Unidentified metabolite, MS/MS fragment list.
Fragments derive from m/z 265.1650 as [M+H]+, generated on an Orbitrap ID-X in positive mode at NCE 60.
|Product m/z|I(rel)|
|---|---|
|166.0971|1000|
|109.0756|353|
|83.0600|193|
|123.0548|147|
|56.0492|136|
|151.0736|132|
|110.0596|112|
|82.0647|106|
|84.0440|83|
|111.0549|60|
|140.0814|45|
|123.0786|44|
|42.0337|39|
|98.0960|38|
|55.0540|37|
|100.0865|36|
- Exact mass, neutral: 264.1586
- What's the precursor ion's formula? C13H21N4O2+
- Peak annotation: 166.0971 C8H12N3O+; 123.0548 C6H7N2O+; 109.0756 C6H9N2+; 83.0600 C4H7N2+; 56.0492 C3H6N+
- Assign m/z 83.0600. C4H7N2+
- What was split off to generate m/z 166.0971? C5H9NO
- Which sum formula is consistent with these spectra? C13H20N4O2
- Rings/DBs: 6
- What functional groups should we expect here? lactam; methoxy; aniline nitrogen; piperazine; pyrimidine
- In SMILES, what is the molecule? CCCC1C(=O)NCCN1c1nc(C)cc(OC)n1
